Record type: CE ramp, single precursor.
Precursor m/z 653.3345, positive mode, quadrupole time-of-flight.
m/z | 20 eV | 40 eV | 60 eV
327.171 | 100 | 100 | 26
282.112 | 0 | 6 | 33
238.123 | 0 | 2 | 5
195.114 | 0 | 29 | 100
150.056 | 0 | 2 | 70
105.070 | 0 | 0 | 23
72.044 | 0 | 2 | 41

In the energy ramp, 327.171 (C19H23N2O3+) starts as the base peak and 195.114 (C10H15N2O2+) ends as it.
Which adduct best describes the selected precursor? [2M+H]+. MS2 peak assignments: 327.171 C19H23N2O3+; 282.112 C17H16NO3+; 195.114 C10H15N2O2+; 150.056 C8H8NO2+; 105.070 C8H9+; 72.044 C3H6NO+. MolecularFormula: C19H22N2O3. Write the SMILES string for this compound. CN(C)C(=O)c1ccc(NC(=O)Cc2ccccc2C)c(OC)c1.
